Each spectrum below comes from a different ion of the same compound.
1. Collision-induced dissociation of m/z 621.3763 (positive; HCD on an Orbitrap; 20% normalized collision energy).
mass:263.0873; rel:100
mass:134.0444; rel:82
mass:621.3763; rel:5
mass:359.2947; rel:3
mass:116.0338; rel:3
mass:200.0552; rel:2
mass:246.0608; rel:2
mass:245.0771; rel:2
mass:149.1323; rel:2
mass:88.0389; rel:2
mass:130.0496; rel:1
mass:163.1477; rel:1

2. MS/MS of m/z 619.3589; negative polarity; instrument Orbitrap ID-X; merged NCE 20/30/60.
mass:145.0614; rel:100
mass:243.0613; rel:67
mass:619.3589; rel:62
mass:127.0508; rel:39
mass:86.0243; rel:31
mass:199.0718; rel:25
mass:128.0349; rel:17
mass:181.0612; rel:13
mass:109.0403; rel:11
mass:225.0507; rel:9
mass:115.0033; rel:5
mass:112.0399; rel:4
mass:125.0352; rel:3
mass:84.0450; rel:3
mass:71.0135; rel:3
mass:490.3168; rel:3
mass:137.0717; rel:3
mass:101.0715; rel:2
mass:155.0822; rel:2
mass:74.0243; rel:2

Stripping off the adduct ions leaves 620.3690 from 621.3763 as [M+H]+, 620.3662 from 619.3589 as [M-H]-.
Elemental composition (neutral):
C33H52N2O9
Which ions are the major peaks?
from the [M+H]+ precursor, 263.0873 C9H15N2O7+, 134.0444 C4H8NO4+
What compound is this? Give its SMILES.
CC(CCC(=O)O)C1CCC2C3CCC4CC(OC(=O)C(CC(=O)O)NC(=O)CCC(N)C(=O)O)CCC4(C)C3CCC12C
Compound:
GSTO-IN-2
